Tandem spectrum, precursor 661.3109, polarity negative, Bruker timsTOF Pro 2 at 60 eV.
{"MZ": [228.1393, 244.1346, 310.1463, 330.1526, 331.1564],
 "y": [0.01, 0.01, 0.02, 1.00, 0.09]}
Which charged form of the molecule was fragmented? [2M-H]-. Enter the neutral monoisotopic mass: 331.1595. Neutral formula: C16H23F2NO4. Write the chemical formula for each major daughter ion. 330.1526 C16H22F2NO4-. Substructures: carboxylic acid, amide, piperidine. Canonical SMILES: C1CN(C(=O)C2(C(C)(F)F)CC2)CCC1C1CCC(C(=O)O)O1.
